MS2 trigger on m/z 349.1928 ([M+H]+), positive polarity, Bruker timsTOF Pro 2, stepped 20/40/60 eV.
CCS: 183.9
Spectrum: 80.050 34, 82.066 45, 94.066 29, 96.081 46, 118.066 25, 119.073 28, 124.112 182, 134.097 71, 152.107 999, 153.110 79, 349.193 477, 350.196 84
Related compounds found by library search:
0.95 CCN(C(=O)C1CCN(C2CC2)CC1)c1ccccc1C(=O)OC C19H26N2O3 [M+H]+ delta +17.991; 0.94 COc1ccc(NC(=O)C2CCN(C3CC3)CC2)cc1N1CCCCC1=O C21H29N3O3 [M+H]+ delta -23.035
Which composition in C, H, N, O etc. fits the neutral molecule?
C19H25FN2O3
Calculate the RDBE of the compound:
8
SMILES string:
CCOC(=O)c1ccc(F)c(C)c1NC(=O)C1CCN(C2CC2)CC1
Substance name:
ethyl 2-(1-cyclopropylpiperidine-4-amido)-4-fluoro-3-methylbenzoate
